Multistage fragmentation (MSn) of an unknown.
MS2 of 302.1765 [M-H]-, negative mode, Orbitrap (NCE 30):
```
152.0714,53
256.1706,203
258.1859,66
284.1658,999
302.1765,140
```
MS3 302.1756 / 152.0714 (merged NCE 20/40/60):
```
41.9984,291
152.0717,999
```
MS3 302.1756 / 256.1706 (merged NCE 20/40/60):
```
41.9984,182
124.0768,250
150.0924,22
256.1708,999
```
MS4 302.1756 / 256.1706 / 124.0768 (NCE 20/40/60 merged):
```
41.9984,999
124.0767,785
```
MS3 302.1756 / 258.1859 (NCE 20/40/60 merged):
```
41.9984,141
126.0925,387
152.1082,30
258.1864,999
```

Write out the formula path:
C18H24NO3-, minus C10H14O gives C8H10NO2-
C18H24NO3-, minus CH2O2 gives C17H22NO-, minus C10H12 gives C7H10NO-
C18H24NO3-, minus CO2 gives C17H24NO-
{"formula": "C18H25NO3", "smiles": "CC(CCc1ccccc1)NC(=O)C1CCCCC1C(=O)O"}
